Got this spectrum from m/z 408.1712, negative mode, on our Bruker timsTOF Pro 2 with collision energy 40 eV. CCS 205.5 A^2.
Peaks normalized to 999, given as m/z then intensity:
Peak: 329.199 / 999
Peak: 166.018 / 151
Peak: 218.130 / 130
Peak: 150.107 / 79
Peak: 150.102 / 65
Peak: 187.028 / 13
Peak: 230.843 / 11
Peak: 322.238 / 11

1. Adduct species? [M-H]-
2. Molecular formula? C18H27N5O4S
3. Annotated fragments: 329.199 C18H25N4O2-; 218.130 C12H16N3O-
4. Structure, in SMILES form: NC(=O)c1ccc(N2CCCCC2)c(NC(=O)C2CCN(S(N)(=O)=O)CC2)c1
5. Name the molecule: N-[5-carbamoyl-2-(piperidin-1-yl)phenyl]-1-sulfamoylpiperidine-4-carboxamide
